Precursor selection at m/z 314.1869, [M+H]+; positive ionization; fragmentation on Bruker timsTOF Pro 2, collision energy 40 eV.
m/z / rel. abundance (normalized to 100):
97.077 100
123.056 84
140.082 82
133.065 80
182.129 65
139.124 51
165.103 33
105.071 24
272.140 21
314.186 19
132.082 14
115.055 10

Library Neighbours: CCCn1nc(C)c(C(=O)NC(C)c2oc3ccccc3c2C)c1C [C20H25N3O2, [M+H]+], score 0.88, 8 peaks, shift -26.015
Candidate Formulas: C11H23N9S (-0.3 ppm), C18H23N3O2 (+1.9 ppm), C16H28NO3P (-3.4 ppm), C11H20FN9O (+6.8 ppm), C12H28ClN3O4 (+8.9 ppm); 26 CHNOPSFCl formulas within 10 ppm
Formula: C18H23N3O2
Precursor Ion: C18H24N3O2+
Smiles: CCCn1nc(C)c(C(=O)NC2c3ccccc3CC2O)c1C
